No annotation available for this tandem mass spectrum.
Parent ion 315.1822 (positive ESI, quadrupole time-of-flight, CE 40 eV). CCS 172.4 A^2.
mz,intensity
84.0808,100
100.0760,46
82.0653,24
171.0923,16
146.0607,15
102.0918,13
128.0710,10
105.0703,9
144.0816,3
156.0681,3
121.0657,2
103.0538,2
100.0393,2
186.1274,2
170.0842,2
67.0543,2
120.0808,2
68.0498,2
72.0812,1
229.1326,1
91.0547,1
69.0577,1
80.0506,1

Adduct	[M+H]+
Formula	C17H22N4O2
Smiles	C(c1cccc(CNC(=O)N2CCC(C)(O)C2)c1)n1cccn1
